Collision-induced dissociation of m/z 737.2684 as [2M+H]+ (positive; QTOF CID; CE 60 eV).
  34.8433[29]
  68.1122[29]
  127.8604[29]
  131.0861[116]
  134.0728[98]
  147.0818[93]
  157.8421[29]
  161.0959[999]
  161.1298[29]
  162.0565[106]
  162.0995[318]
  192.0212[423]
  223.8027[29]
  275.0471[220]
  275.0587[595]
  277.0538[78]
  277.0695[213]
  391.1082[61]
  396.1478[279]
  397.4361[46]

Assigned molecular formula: C19H20N4O2S. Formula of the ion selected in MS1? C38H41N8O4S2+. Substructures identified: amide; benzene ring; pyrazole; thiazole. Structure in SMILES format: Cn1cc(-c2nc(C(=O)NC3CC(C)(C)Oc4ccccc43)cs2)cn1.
